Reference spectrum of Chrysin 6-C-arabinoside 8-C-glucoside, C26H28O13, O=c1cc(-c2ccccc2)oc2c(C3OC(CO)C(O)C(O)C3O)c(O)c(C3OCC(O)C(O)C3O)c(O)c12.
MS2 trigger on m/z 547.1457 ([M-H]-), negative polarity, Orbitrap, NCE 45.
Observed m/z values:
281.0820=3;295.0616=3;309.0769=7;337.0717=100;349.0720=8;367.0822=67;379.0825=5;391.0818=2;397.0934=4;409.0930=7;427.1036=7;457.1138=7;487.1252=4;547.1448=2
